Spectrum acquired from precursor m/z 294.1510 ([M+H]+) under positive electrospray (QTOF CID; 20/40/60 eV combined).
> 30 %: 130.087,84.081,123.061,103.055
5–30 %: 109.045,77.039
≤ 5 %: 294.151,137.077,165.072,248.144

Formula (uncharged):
C16H20FNO3
What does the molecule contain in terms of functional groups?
carboxylic acid; amide; benzene ring; piperidine; aryl fluoride
Structure, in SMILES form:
c1ccc(C(C)CC(=O)N2CCCCC2C(=O)O)c(F)c1
